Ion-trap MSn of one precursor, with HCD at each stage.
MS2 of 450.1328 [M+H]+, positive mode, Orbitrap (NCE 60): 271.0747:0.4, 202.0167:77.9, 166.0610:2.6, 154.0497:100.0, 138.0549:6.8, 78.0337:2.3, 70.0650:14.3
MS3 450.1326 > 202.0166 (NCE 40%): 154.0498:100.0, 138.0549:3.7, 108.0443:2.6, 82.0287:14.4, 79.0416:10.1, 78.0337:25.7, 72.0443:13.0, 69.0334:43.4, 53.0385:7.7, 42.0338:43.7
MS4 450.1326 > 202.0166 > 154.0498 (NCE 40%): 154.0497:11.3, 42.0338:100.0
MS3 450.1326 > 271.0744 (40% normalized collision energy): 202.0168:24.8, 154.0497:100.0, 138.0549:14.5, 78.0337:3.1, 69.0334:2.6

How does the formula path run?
C20H24N3O7S+ -(C13H16N2O3)-> C7H8NO4S+ -(OS)-> C7H8NO3+
C20H24N3O7S+ -(C9H9NO3)-> C11H15N2O4S+
Give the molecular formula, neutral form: C20H23N3O7S. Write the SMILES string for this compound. COC(=O)c1cc(S(=O)(=O)N2CCCC2C(=O)Nc2ccc3c(c2)OCCO3)cn1C.
